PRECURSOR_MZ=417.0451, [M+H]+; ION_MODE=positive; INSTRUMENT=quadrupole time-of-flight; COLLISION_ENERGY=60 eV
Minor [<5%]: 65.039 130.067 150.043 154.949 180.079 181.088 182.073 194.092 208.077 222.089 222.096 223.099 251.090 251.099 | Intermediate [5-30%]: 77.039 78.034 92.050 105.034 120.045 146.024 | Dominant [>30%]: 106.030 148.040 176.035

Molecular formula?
C19H17BrN2O4
Write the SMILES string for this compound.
O=C1COc2ccc(C(=O)N3CCOC(c4ccc(Br)cc4)C3)cc2N1
